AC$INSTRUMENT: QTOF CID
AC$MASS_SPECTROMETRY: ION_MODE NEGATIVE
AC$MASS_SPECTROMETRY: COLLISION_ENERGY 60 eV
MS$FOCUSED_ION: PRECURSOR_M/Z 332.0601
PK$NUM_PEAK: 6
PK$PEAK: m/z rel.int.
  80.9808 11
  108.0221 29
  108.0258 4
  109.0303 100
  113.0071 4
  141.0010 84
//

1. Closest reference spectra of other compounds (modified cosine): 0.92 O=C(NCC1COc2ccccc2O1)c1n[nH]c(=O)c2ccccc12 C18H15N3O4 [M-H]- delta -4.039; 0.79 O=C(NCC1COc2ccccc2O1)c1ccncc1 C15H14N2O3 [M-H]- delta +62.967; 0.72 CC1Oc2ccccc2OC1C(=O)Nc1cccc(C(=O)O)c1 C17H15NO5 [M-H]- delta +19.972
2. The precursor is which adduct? [M-H]-
3. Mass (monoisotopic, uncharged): 333.0671
4. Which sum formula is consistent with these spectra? C16H15NO5S
5. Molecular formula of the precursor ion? C16H14NO5S-
6. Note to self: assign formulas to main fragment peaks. 141.0010 C6H5O2S-, 113.0071 C5H5OS-, 109.0303 C6H5O2-, 108.0221 C6H4O2-, 80.9808 C4HS-
7. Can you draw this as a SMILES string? COC(=O)c1ccc(C(=O)NCC2COc3ccccc3O2)s1
